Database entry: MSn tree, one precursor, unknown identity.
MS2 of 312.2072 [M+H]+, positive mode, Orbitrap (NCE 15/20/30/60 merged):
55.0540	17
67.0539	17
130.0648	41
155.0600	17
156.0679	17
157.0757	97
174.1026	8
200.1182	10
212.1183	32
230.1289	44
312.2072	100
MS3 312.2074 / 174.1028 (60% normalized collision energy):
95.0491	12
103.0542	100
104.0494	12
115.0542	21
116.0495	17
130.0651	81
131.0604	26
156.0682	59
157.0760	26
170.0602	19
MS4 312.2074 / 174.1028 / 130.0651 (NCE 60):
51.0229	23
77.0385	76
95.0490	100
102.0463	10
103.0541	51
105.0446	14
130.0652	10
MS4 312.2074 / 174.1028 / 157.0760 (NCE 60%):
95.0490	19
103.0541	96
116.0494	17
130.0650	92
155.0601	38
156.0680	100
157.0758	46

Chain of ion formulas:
C19H26N3O+, minus C9H14O gives C10H12N3+, minus CH4N2 gives C9H8N+
C19H26N3O+, minus C9H14O gives C10H12N3+, minus H3N gives C10H9N2+
Formula	C19H25N3O
Smiles	c1ccc(-n2ccnc2)c(CNC2CCOC3(CCCC3)C2)c1
